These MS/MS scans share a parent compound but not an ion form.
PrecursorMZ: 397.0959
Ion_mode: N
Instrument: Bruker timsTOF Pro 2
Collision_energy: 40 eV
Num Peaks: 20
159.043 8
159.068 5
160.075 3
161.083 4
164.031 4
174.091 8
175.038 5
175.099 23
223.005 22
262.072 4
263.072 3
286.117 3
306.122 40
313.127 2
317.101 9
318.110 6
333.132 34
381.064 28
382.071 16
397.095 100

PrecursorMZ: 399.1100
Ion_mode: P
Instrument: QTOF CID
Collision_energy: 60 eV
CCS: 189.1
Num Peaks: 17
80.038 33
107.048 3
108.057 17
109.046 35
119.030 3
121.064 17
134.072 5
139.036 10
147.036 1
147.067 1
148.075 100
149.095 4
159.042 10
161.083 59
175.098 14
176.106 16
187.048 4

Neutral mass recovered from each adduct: 398.1032 from 397.0959 as [M-H]-; 398.1027 from 399.1100 as [M+H]+.
Question: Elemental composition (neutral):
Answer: C17H17F3N4O2S
Question: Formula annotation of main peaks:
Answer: from the [M+H]+ precursor, 175.098 C9H11N4+, 159.042 C8H6F3+
Question: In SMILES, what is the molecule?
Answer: CC(C)c1nnc2ccc(NS(=O)(=O)c3ccc(CC(F)(F)F)cc3)cn12
